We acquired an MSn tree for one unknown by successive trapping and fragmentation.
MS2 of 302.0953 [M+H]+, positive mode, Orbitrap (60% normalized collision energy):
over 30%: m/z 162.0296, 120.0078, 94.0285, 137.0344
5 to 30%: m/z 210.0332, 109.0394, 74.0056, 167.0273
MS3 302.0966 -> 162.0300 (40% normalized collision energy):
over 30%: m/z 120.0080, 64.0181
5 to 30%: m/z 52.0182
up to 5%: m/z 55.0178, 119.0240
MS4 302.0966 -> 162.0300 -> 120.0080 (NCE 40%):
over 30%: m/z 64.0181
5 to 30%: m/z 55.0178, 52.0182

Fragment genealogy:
C15H16N3O2S+ -(C8H12S)-> C7H4N3O2+ -(CH2N2)-> C6H2NO2+
1. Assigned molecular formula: C15H15N3O2S
2. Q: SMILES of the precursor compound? CSc1nc(=O)c2c([nH]1)NC(=O)CC2c1ccc(C)cc1
